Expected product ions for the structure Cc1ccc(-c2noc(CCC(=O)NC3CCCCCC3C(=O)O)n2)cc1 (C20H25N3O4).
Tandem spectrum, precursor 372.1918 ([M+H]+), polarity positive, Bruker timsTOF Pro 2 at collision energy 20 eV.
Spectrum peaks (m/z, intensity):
95.086 16; 100.040 5; 123.081 100; 133.077 13; 141.092 15; 187.087 2; 214.098 51; 215.082 7; 222.113 14; 240.123 44; 354.181 46; 372.191 28
